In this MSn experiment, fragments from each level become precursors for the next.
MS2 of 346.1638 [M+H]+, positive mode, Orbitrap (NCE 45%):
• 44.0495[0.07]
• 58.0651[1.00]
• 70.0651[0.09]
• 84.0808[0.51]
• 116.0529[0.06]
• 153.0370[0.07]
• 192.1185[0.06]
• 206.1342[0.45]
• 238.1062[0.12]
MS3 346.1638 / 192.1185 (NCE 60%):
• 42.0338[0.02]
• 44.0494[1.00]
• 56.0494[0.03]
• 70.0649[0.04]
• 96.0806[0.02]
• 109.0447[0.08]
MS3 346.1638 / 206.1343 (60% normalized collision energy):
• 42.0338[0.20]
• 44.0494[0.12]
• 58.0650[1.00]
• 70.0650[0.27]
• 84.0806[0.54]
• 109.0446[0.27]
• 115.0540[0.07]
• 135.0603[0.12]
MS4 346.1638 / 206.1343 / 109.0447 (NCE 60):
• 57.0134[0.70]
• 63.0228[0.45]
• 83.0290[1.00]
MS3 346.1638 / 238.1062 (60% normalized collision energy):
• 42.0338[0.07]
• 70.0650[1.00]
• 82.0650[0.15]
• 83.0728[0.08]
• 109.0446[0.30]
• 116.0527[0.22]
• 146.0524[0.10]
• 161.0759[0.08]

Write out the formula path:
C20H25FNOS+, minus C8H10OS gives C12H15FN+
C20H25FNOS+, minus C7H8OS gives C13H17FN+, minus C6H11N gives C7H6F+
C20H25FNOS+, minus C7H8O gives C13H17FNS+
Which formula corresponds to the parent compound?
C20H24FNOS
Compound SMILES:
COc1ccc(SCC2CN(C)CCC2c2ccc(F)cc2)cc1
